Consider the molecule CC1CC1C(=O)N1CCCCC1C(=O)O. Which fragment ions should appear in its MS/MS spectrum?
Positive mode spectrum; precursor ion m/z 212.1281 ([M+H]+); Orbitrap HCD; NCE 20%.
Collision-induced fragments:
(55.054,6)|(83.049,70)|(84.080,27)|(130.086,100)|(166.123,9)|(212.129,5)
